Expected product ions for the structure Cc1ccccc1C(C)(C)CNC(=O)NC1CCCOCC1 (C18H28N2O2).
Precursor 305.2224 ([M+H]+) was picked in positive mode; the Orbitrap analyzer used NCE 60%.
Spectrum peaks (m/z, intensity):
81.0695	100	C6H9+
99.0801	16	C6H11O+
79.0538	16	C6H7+
105.0694	14
55.0540	13	C4H7+
57.0332	9	C3H5O+
43.0177	6	C2H3O+
